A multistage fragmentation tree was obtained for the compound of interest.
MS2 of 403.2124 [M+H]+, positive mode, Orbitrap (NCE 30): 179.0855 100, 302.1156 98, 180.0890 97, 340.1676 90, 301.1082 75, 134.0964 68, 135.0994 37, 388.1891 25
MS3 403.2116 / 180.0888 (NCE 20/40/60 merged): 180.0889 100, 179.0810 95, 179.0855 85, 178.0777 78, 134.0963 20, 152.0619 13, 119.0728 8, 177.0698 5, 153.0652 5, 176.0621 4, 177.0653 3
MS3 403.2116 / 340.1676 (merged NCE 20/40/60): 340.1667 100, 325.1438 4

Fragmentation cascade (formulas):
C23H31O6+, minus C2H7O2 gives C21H24O4+
FORMULA	C23H30O6
CLASS	Hydrolyzable tannins
NP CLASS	Shikimates and Phenylpropanoids; Lignans
SMILES	COc1cc2c(c(O)c1OC)-c1c(cc(OC)c(OC)c1OC)CC(C)C(C)C2
NAME	Schisanhenol
MAIN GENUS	Schisandra
